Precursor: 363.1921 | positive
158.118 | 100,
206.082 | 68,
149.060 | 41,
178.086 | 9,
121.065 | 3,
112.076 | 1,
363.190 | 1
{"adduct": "[M+H]+", "formula": "C19H26N2O5", "precursor_ion": "C19H27N2O5+", "fragments": "206.082 C11H12NO3+; 158.118 C8H16NO2+; 149.060 C9H9O2+", "groups": "ester, amide, benzene ring, piperidine", "name": "ethyl 1-{2-[(2-ethoxyphenyl)formamido]acetyl}piperidine-4-carboxylate", "smiles": "c1ccc(OCC)c(C(=O)NCC(=O)N2CCC(C(=O)OCC)CC2)c1", "instrument": "Bruker timsTOF Pro 2", "collision_energy": "20 eV", "ccs": "189.8"}
